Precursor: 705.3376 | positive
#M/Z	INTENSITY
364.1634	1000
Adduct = [2M+Na]+
Neutral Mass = 341.1739
Formula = C19H23N3O3
Fragments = 364.1634 C19H23N3NaO3+
Instrument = Bruker timsTOF Pro 2
Collision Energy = stepped 20/40/60 eV
Ccs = 254.4
